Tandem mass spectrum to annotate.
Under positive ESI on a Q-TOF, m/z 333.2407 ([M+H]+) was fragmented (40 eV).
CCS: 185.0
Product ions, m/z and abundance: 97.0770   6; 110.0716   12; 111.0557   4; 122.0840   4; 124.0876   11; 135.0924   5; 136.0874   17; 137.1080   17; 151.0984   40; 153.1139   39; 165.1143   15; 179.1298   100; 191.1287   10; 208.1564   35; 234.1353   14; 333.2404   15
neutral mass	332.2325
precursor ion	C17H29N6O+
fragments	179.1298 C9H15N4+; 153.1139 C7H13N4+; 151.0984 C7H11N4+
formula	C17H28N6O
rdbe	7
groups	tertiary amine; urea
name	N-(cyclopentylmethyl)-3-{3-ethyl-5H,6H,7H,8H-[1,2,4]triazolo[4,3-a]pyrazin-7-yl}azetidine-1-carboxamide
smiles	CCc1nnc2n1CCN(C1CN(C(=O)NCC3CCCC3)C1)C2
